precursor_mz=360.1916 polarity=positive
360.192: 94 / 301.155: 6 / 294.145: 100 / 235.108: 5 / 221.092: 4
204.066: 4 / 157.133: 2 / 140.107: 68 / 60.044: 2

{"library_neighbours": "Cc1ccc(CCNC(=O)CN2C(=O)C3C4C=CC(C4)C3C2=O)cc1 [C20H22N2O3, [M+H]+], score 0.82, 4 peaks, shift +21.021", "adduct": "[M+H]+", "candidate_formulas": "C19H25N3O4 (-0.5 ppm), C14H26ClN7O2 (+1.9 ppm), C12H22FN9O3 (+3.8 ppm); 25 CHNOPSFCl formulas within 5 ppm", "formula": "C19H25N3O4", "precursor_ion": "C19H26N3O4+", "fragments": "301.155 C17H21N2O3+, 294.145 C14H20N3O4+, 235.108 C12H15N2O3+, 204.066 C11H10NO3+, 140.107 C8H14NO+", "rdbe": "9", "smiles": "CC(=O)NC1CCC(NC(=O)CN2C(=O)C3C4C=CC(C4)C3C2=O)CC1", "instrument": "Orbitrap ID-X", "collision_energy": "NCE 15"}
